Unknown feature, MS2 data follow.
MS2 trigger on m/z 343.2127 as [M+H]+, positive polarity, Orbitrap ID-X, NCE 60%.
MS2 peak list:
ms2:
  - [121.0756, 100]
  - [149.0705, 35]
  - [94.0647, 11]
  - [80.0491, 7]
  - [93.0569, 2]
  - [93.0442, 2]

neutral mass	342.2056
precursor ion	C19H27N4O2+
fragments	149.0705 C8H9N2O+; 121.0756 C7H9N2+; 94.0647 C6H8N+
formula	C19H26N4O2
rdbe	9
groups	amide; tertiary amine; pyrrolidine; furan; pyrazole
smiles	Cc1ccc(C(CNC(=O)c2cnn(C)c2C2CC2)N2CCCC2)o1
